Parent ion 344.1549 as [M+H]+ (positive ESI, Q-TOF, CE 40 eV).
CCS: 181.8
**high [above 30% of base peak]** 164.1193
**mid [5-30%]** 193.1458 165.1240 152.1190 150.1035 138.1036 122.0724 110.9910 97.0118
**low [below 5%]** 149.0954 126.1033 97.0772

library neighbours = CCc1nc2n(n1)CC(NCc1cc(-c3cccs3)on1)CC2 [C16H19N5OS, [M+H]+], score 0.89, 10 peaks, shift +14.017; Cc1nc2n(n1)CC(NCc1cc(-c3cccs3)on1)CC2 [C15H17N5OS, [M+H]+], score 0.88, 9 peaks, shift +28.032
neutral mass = 343.1467
candidate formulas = C14H22FN5O2S (-0.6 ppm), C17H21N5OS (+2.7 ppm), C9H25N7O3S2 (+4.6 ppm); 50 CHNOPSFCl formulas within 10 ppm
formula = C17H21N5OS
groups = secondary amine; thiophene
smiles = CC(C)c1nc2n(n1)CC(NCc1cc(-c3cccs3)on1)CC2
